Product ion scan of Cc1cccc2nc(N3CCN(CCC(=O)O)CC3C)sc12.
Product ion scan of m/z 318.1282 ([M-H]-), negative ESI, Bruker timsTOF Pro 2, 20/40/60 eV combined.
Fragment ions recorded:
71.014 2 C3H3O2-
148.023 19 C8H6NS-
161.018 6 C8H5N2S-
162.026 74 C8H6N2S-
177.050 100 C9H9N2S-
191.065 3 C10H11N2S-
246.107 39 C13H16N3S-
318.129 56 C16H20N3O2S-
Collision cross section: 189.7
